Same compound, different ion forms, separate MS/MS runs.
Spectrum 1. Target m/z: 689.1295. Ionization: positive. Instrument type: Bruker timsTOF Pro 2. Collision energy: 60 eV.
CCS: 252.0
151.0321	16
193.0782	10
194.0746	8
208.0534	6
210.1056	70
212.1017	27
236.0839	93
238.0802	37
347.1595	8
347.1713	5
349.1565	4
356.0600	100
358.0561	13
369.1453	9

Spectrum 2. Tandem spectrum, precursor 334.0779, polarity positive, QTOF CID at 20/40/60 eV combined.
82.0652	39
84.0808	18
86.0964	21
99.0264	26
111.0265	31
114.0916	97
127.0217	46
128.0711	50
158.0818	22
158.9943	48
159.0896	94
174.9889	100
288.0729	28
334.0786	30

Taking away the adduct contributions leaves 333.0701 from 689.1295 as [2M+Na]+; 333.0706 from 334.0779 as [M+H]+.
{"formula": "C13H19NO5S2", "fragments": "from the [M+H]+ precursor, 174.9889 C6H7O2S2+, 159.0896 C7H13NO3+, 158.9943 C6H7OS2+, 128.0711 C6H10NO2+, 114.0916 C6H12NO+", "smiles": "Cc1cc(C)c(S(=O)(=O)N2CC(C)(C)OCC2C(=O)O)s1"}
